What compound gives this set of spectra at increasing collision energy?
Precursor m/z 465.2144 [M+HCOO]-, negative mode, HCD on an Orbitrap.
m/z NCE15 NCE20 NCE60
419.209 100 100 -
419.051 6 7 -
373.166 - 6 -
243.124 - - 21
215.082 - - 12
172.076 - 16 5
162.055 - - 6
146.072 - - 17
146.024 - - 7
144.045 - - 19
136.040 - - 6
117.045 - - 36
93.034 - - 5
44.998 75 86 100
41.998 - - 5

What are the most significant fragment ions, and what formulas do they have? 419.209 C24H27N4O3-; 215.082 C12H11N2O2-; 172.076 C11H10NO-; 146.072 C8H8N3-; 144.045 C9H6NO-; 117.045 C7H5N2-. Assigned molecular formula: C24H28N4O3. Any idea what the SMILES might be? CCOc1ccccc1C(=O)N1CCCC1C(=O)NCc1nc2ccccc2n1CC.
